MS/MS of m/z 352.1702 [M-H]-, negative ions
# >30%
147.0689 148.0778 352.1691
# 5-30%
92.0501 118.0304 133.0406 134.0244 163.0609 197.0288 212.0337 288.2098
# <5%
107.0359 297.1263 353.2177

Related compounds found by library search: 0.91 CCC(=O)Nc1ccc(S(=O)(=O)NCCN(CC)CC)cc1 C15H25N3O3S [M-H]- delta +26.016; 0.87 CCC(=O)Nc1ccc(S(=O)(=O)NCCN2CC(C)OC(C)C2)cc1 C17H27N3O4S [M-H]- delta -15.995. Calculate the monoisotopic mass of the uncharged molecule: 353.1773. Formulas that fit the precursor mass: C17H27N3O3S (+0.5 ppm), C17H24F5NO (-0.9 ppm), C14H25F2N3O5 (+3.5 ppm), C15H32NO4PS (-4.2 ppm); 42 CHNOPSFCl formulas within 10 ppm. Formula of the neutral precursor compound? C17H27N3O3S. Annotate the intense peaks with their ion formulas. 197.0288 C9H9O3S-; 148.0778 C9H10NO-; 147.0689 C9H9NO-; 118.0304 C7H4NO-; 92.0501 C6H6N-. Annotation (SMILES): CCC(=O)Nc1ccc(S(=O)(=O)NCCN2CCCC(C)C2)cc1. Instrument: Bruker timsTOF Pro 2. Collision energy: 40 eV. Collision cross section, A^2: 193.8.
